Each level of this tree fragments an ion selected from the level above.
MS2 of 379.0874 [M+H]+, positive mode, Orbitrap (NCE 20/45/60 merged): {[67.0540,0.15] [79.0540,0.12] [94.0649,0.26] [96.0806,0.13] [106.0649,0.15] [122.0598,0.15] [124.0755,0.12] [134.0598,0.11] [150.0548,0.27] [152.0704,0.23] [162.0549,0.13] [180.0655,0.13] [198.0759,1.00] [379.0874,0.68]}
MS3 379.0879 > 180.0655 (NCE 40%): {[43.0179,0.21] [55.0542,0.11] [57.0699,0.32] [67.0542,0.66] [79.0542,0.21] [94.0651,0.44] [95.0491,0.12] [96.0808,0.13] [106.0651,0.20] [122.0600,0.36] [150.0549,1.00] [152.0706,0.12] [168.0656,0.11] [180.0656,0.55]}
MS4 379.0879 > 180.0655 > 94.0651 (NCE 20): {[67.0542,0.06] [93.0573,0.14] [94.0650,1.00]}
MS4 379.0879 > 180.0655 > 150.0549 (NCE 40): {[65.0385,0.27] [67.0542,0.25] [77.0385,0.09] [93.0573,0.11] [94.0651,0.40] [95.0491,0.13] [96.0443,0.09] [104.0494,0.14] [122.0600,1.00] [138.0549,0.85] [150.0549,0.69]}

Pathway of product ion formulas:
C18H20ClN2O3S+ -(C9H10ClNS)-> C9H10NO3+ -(C3H2O3)-> C6H8N+
C18H20ClN2O3S+ -(C9H10ClNS)-> C9H10NO3+ -(CH2O)-> C8H8NO2+
Top-ranked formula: C18H19ClN2O3S. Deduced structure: O=C(c1coc(C2CCOCC2)n1)N1CCCSc2ccc(Cl)cc21.
